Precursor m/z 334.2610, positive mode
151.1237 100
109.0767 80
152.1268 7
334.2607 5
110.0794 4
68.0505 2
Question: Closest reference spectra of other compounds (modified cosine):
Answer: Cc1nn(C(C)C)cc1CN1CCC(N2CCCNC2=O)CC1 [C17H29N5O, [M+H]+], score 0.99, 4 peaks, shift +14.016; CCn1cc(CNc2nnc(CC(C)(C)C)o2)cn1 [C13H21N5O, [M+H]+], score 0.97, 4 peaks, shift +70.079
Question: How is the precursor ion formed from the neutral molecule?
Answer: [M+H]+
Question: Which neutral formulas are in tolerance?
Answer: C15H32FN5O2 (-0.8 ppm), C16H36N3O2P (-2.4 ppm), C18H31N5O (+2.6 ppm), C17H36ClN3O (-2.9 ppm); 7 CHNOPSFCl formulas within 10 ppm
Question: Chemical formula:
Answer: C18H31N5O
Question: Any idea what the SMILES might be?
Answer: Cc1nn(C(C)C)c(C)c1CN1CCC(N2CCCNC2=O)CC1
Question: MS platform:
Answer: Bruker timsTOF Pro 2
Question: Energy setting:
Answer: stepped 20/40/60 eV
Question: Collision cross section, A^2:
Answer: 184.2
